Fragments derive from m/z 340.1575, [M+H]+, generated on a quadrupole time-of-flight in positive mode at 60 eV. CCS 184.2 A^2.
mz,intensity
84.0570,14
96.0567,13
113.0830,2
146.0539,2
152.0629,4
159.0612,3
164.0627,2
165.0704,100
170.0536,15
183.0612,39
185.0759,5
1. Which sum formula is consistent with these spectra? C18H18FN5O
2. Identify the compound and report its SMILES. Cn1ncnc1CNC(=O)NC(c1ccccc1)c1cccc(F)c1
3. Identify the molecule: 1-[(3-fluorophenyl)(phenyl)methyl]-3-[(1-methyl-1H-1,2,4-triazol-5-yl)methyl]urea
